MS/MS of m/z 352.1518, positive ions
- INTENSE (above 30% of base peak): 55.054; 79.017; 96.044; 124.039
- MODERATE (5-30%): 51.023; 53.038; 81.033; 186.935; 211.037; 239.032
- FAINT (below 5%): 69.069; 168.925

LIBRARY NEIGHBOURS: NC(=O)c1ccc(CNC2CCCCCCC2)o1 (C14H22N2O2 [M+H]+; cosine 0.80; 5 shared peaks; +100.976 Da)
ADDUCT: [M+H]+
NEUTRAL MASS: 351.1458
FORMULA: C16H21F4NO3
SMILES: O=C(NC1CCCCCC1)c1ccc(COCC(F)(F)C(F)F)o1
NAME: N-cycloheptyl-5-[(2,2,3,3-tetrafluoropropoxy)methyl]-2-furamide
INSTRUMENT: Orbitrap ID-X
COLLISION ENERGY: NCE 60%
